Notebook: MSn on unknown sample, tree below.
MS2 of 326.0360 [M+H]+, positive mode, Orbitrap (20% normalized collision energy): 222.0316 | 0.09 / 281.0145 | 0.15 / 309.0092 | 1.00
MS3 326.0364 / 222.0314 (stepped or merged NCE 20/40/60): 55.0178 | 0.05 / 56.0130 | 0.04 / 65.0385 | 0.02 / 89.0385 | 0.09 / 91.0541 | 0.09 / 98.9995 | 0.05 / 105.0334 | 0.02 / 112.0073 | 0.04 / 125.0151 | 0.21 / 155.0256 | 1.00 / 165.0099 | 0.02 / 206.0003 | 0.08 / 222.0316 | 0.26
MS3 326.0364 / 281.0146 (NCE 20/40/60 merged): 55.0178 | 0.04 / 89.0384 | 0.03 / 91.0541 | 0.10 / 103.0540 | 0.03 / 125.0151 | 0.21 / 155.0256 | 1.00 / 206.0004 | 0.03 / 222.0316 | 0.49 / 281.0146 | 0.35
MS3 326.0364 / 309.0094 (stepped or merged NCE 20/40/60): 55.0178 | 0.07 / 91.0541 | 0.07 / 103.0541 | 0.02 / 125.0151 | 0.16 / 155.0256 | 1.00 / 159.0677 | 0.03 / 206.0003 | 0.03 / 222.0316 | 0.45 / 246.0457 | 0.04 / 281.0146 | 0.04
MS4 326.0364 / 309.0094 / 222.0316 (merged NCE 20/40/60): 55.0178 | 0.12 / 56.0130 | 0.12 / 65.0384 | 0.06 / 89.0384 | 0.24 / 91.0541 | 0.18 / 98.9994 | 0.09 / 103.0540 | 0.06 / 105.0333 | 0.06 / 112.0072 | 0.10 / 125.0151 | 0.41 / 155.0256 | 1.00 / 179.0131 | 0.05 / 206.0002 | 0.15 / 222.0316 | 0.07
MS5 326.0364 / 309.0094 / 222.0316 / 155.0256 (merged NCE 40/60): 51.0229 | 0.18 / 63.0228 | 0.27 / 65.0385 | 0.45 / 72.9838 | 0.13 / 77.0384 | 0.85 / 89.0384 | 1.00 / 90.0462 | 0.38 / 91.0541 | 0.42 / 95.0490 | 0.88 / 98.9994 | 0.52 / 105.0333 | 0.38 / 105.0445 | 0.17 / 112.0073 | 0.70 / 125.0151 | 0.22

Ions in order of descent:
C13H13ClN3O3S+, minus CH3NO gives C12H10ClN2O2S+
C13H13ClN3O3S+, minus H3N gives C13H10ClN2O3S+
Formula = C13H12ClN3O3S
Class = Diazines / Pyrimidines and pyrimidine derivatives
Smiles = c1(OC)ccc(Cl)cc1-c1cc(=O)[nH]c(=S)n1CC(N)=O
